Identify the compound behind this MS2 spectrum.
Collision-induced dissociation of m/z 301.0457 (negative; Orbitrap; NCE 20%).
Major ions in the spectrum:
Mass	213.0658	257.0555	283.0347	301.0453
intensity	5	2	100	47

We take [M-H]-, so the intact neutral weighs 301.0457 + 1.0073 = 302.0530 Da.
29 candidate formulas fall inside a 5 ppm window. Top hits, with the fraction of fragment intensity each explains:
C11H14ClF3O4 -1.0 ppm, 100%
C12H12F2N2O3S -2.3 ppm, 100%
C14H10N2O6 -3.0 ppm, 100%
Tie-break: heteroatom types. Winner C14H10N2O6 (-3.0 ppm, RDBE 11); runner-up C11H14ClF3O4 needs more element kinds.
Candidate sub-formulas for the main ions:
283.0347 C14H7N2O5-, loss of water (H2O)
213.0658 C12H9N2O2-, loss of C2O4
Suggested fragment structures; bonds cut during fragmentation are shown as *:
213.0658 *c1cc(N=Nc2ccc(O)c(*)c2)ccc1O
Here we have Olsalazine, C14H10N2O6, whose SMILES is O=C(O)c1cc(N=Nc2ccc(O)c(C(=O)O)c2)ccc1O.
What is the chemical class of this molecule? Azobenzenes
